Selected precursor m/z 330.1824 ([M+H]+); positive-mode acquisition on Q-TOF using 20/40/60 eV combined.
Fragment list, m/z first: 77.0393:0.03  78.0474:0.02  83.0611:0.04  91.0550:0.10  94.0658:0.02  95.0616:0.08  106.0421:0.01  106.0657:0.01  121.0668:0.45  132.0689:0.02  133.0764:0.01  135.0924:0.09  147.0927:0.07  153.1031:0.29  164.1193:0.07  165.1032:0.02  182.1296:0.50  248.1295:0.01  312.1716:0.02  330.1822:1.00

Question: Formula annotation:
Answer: C18H23N3O3
Question: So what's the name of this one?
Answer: 1-[(3S,4R)-3-(hydroxymethyl)-4-(1-methyl-1H-pyrazol-4-yl)pyrrolidin-1-yl]-2-(3-methoxyphenyl)ethan-1-one
Question: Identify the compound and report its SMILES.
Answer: COc1cccc(CC(=O)N2CC(CO)C(c3cnn(C)c3)C2)c1
